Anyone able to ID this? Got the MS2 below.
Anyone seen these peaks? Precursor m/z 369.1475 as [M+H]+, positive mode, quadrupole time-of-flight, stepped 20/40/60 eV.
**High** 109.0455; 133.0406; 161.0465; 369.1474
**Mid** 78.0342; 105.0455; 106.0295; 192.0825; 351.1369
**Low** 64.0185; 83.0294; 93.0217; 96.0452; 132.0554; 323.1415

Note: [M+H]+ assumed; M = 369.1475 - 1.0073 = 368.1402 Da.
Elemental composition C18H17FN6O2 (+1.4 ppm, RDBE 13), picked from 101 formulas within 10 ppm.
Given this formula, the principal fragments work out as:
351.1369 C18H16FN6O+, loss of water (H2O)
192.0825 C11H11FNO+, loss of C7H7N5O
109.0455 C7H6F+, loss of C11H12N6O2; fluorobenzyl
78.0342 C5H4N+, loss of C13H14FN5O2
64.0185 C4H2N+, loss of C14H16FN5O2
Everything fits N-{1-[(4-fluorophenyl)methyl]-2-oxopyrrolidin-3-yl}-3-methyl-3H-[1,2,3]triazolo[4,5-b]pyridine-6-carboxamide, C18H17FN6O2, SMILES Cn1nnc2cc(C(=O)NC3CCN(Cc4ccc(F)cc4)C3=O)cnc21.
